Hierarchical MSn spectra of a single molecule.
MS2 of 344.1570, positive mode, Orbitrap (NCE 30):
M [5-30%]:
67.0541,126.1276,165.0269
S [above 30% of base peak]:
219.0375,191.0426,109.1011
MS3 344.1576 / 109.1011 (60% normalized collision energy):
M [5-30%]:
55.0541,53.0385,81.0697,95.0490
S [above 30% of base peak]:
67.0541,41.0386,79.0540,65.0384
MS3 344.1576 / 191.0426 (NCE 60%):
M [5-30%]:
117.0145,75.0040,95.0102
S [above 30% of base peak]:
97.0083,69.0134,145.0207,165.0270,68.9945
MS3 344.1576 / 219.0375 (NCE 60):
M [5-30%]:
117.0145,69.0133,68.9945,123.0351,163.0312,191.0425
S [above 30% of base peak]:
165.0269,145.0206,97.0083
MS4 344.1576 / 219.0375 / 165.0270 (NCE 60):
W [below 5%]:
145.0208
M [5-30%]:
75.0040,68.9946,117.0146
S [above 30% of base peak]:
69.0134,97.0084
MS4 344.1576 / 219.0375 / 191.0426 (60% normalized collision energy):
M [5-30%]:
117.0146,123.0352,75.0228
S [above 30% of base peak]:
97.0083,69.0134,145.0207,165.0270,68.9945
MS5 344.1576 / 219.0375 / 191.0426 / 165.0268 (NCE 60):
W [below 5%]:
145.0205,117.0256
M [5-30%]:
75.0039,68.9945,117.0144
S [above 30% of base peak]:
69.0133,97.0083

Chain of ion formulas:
C16H21F3N3O2+, minus C8H8F3N3O2 gives C8H13+
C16H21F3N3O2+, minus C9H15NO gives C7H6F3N2O+
C16H21F3N3O2+, minus C8H15N gives C8H6F3N2O2+, minus C3H2O gives C5H4F3N2O+
C16H21F3N3O2+, minus C8H15N gives C8H6F3N2O2+, minus CO gives C7H6F3N2O+, minus C2H2 gives C5H4F3N2O+
How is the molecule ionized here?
[M+H]+
Chemical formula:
C16H20F3N3O2
Which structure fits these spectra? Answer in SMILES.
CC(C(=O)NCCC1=CCCCC1)n1nc(C(F)(F)F)ccc1=O
